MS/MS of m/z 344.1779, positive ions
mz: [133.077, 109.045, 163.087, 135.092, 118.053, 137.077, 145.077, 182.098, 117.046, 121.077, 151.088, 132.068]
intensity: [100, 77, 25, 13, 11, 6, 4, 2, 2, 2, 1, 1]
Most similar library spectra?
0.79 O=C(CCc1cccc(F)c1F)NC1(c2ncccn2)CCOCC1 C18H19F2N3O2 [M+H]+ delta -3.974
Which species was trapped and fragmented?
[M+H]+
Give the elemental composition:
C19H22FN3O2
Write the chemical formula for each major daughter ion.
137.077 C9H10F+; 135.092 C8H11N2+; 133.077 C8H9N2+; 118.053 C7H6N2+; 109.045 C7H6F+
Structure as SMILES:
CC(Cc1ccccc1F)C(=O)NC1(c2ncccn2)CCOCC1
MS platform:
Bruker timsTOF Pro 2
Collision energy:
40 eV
Collision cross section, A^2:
172.8
